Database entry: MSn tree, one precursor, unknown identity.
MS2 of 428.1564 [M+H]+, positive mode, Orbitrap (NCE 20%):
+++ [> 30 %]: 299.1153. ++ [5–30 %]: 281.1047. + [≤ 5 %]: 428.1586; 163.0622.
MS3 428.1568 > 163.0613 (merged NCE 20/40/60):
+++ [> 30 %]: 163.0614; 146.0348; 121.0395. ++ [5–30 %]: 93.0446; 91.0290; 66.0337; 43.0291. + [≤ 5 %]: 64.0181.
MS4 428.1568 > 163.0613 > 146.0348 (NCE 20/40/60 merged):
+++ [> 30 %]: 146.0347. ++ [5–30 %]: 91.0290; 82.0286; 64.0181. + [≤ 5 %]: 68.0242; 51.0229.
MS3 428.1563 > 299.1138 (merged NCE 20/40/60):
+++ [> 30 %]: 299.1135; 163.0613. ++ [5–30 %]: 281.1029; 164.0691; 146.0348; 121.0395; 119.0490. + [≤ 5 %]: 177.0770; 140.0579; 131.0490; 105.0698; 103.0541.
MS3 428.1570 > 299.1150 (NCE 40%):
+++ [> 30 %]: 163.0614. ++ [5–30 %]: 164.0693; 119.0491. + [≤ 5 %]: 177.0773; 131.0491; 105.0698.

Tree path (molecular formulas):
C20H22N5O6+ -(C13H15NO5)-> C7H7N4O+ -(H3N)-> C7H4N3O+
FORMULA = C20H21N5O6
CLASS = Carboxylic acids and derivatives / Amino acids, peptides, and analogues
SMILES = Nc1nc(=O)c2c(CCc3ccc(C(=O)NC(CCC(=O)O)C(=O)O)cc3)c[nH]c2[nH]1
